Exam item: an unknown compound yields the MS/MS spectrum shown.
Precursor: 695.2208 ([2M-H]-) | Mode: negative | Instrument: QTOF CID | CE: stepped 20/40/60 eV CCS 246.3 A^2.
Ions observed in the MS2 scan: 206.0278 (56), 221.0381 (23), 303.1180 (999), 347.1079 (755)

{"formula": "C17H20N2O4S", "name": "2-ethyl-1-[(6-methylquinolin-5-yl)sulfonyl]pyrrolidine-3-carboxylic acid", "smiles": "CCC1C(C(=O)O)CCN1S(=O)(=O)c1c(C)ccc2ncccc12"}
